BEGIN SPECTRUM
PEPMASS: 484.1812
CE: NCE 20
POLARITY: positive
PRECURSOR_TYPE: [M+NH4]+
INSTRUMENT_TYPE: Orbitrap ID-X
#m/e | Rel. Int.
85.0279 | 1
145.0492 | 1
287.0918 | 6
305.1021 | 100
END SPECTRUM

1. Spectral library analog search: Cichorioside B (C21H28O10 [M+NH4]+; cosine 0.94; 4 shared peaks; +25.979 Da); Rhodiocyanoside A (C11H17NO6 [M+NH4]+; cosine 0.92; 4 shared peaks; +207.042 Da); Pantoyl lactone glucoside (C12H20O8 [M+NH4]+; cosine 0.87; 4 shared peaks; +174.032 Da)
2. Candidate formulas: C24H23FN4O3S (-0.2 ppm), C22H26O11 (-0.3 ppm), C20H22N10S2 (+0.7 ppm); 159 CHNOPSFCl formulas within 5 ppm
3. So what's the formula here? C22H26O11
4. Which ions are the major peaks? 305.1021 C16H17O6+, 287.0918 C16H15O5+
5. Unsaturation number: 10
6. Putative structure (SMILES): CC(C)(OC1OC(CO)C(O)C(O)C1O)C(O)COc1c2ccoc2cc2oc(=O)ccc12
7. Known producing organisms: Prangos pabularia
